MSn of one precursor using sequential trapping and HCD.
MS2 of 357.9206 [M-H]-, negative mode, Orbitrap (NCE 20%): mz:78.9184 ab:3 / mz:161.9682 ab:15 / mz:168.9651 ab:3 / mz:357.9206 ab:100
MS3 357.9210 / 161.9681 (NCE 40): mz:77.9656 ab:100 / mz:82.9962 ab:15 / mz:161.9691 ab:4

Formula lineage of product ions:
C12H9BrNO3S2-, minus C8H5BrO gives C4H4NO2S2-
Question: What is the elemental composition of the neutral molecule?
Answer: C12H10BrNO3S2
Question: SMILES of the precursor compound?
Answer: O=C(Cc1ccc(Br)cc1)NS(=O)(=O)c1cccs1
